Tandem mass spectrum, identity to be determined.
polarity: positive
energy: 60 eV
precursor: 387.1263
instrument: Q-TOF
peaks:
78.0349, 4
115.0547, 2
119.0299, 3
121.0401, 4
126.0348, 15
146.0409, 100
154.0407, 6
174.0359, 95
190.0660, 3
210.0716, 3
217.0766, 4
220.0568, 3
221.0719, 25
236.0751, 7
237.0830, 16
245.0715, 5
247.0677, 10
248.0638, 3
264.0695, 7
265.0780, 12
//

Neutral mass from [M+H]+: 387.1263 - 1.0073 = 386.1190 Da.
Mass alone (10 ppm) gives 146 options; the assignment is C22H15FN4O2, error +2.9 ppm, RDBE 17.
Fragment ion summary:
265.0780 C16H10FN2O+, loss of C6H6N2O
264.0695 C16H9FN2O+, loss of C6H7N2O
247.0677 C16H8FN2+, loss of C6H8N2O2
237.0830 C15H10FN2+, loss of C7H6N2O2
236.0751 C15H9FN2+, loss of C7H7N2O2
217.0766 C15H9N2+, loss of C7H7FN2O2
174.0359 C10H5FNO+, loss of C12H11N3O
146.0409 C9H5FN+, loss of C13H11N3O2
121.0401 C6H5N2O+, loss of C16H11FN2O
Record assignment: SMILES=O=C(Nc1ccccn1)c1cccc(NC(=O)c2cc(F)cc3cccnc23)c1; formula=C22H15FN4O2
